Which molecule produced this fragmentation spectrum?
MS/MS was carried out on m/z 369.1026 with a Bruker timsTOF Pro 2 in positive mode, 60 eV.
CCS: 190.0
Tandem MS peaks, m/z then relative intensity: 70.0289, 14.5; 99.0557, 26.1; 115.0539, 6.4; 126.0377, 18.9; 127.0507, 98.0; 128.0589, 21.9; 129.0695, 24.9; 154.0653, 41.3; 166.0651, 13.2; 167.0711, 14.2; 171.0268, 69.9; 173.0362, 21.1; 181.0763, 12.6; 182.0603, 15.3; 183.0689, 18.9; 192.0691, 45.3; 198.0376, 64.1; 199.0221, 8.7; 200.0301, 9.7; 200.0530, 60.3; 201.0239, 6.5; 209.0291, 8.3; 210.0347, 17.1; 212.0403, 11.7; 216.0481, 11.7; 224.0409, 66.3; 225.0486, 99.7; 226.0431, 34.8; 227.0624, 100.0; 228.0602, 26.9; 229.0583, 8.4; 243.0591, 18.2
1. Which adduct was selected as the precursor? [M+H]+
2. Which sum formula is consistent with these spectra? C18H16N4O3S
3. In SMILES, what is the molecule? Cc1sc2ncn(CC(=O)N3CCNC3=O)c(=O)c2c1-c1ccccc1
